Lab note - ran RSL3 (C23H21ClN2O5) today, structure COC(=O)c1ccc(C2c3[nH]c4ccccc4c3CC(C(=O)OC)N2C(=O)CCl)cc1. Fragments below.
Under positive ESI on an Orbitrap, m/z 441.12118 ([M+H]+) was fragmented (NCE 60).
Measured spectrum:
288.10248 | 0.91
256.07608 | 0.22
229.08884 | 0.30
218.09657 | 0.27
149.05945 | 0.67
121.06445 | 1.00
70.06481 | 0.42
68.04913 | 0.39
